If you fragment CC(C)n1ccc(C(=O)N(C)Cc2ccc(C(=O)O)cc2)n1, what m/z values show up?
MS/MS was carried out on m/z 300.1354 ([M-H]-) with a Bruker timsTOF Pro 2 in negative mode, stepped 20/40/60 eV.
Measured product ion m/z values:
MAJOR (above 30% of base peak) at m/z 214.099 / 300.136.
MODERATE (5-30%) at m/z 107.061 / 109.077 / 166.099 / 199.075 / 256.146.
MINOR (below 5%) at m/z 93.045.
CCS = 185.3
